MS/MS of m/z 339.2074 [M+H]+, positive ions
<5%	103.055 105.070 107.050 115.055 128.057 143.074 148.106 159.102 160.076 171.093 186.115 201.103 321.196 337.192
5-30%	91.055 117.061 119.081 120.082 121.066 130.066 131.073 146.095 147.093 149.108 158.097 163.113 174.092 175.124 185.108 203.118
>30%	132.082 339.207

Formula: C21H26N2O2
Smiles: CC(Oc1cccc(C(C)C)c1)C(=O)Nc1cccc2c1CNCC2
Name: 2-[3-(propan-2-yl)phenoxy]-N-(1,2,3,4-tetrahydroisoquinolin-8-yl)propanamide
Instrument: Bruker timsTOF Pro 2
Collision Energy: stepped 20/40/60 eV
Ccs: 190.0
